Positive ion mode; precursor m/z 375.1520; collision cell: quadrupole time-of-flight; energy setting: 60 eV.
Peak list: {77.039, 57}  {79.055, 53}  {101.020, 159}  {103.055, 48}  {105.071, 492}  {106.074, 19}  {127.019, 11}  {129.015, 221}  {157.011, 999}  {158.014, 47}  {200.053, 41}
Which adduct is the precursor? [M+H]+
Which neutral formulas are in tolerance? C15H26N4O3S2 (+0.2 ppm), C20H20F2N2O3 (+1.4 ppm), C23H19FN2O2 (+4.5 ppm), C15H19ClN10 (-9.5 ppm); 101 CHNOPSFCl formulas within 10 ppm
Identify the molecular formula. C20H20F2N2O3
Fragmentation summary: 200.053 C9H8F2NO2+; 157.011 C7H3F2O2+; 129.015 C6H3F2O+; 101.020 C5H3F2+; 79.055 C6H7+
What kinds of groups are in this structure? amide; phenol; benzene ring; piperazine; aryl fluoride
Give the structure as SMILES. Cc1ccc(CC(=O)N2CCN(C(=O)c3c(F)ccc(O)c3F)CC2)cc1
